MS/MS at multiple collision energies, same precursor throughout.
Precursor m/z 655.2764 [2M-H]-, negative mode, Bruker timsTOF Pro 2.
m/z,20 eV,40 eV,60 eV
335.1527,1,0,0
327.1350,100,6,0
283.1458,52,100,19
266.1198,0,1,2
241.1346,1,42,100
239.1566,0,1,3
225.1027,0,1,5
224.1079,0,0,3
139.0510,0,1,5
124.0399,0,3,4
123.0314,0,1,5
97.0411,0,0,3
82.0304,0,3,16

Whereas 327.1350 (C18H19N2O4-) is the most intense fragment under gentle conditions, 241.1346 (C15H17N2O-) prevails under harsh ones.
- Determine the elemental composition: C18H20N2O4
- Report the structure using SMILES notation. c1ccc(C2(C(=O)O)CCN(C(=O)Cc3cc(C)on3)CC2)cc1
